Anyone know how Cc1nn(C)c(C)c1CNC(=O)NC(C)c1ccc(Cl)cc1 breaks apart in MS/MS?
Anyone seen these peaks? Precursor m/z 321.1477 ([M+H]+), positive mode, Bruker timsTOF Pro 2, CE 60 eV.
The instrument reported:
(77.0390, 29)
(80.0499, 21)
(82.0657, 55)
(94.0655, 40)
(96.0809, 21)
(103.0546, 78)
(108.0685, 27)
(109.0767, 169)
(111.0926, 264)
(123.0923, 1000)
(139.0319, 28)
(166.0985, 131)
CCS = 171.2
